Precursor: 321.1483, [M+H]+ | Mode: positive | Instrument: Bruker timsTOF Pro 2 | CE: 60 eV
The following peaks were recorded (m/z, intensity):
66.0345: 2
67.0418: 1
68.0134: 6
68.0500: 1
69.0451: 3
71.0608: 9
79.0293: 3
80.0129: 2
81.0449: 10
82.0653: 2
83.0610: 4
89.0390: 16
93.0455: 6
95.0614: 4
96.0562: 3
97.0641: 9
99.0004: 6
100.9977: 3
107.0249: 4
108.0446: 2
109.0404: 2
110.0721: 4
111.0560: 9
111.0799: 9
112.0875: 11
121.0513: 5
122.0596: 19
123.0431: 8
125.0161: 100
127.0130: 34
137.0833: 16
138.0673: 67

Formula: C16H21ClN4O
Groups: amide; aniline nitrogen; benzene ring; pyrazole; aryl chloride
Smiles: CCC(Cc1ccc(Cl)cc1)NC(=O)c1c(C)nn(C)c1N
